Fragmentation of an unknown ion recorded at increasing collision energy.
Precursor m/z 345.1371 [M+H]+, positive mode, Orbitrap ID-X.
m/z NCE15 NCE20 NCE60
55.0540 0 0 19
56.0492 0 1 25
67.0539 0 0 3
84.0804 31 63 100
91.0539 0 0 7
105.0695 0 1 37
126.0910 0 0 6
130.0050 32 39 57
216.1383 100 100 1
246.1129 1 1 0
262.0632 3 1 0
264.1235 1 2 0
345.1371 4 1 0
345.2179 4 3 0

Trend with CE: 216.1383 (C14H18NO+) dominant early, 84.0804 (C5H10N+) dominant late.
1. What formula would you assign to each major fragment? 216.1383 C14H18NO+; 130.0050 C5H5ClNO+; 105.0695 C8H9+; 84.0804 C5H10N+; 56.0492 C3H6N+; 55.0540 C4H7+
2. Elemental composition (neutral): C19H21ClN2O2
3. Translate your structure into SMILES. O=C(CCc1ccccc1)N1CCC(Oc2ccncc2Cl)CC1
